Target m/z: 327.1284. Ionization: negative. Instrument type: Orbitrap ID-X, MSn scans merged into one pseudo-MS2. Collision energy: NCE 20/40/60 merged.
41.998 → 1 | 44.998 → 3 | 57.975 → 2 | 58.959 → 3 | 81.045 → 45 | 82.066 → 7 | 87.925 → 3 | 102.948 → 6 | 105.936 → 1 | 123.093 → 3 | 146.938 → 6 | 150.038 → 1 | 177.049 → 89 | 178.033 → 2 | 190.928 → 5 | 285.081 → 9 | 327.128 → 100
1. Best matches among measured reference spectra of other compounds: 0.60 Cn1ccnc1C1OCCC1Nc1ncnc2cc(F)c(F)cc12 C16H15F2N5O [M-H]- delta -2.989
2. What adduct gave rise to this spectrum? [M-H]-
3. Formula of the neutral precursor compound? C17H20N4OS
4. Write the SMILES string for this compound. Cc1cc(C(=O)Nc2nc3c(C)ccc(C)c3s2)n(C(C)C)n1
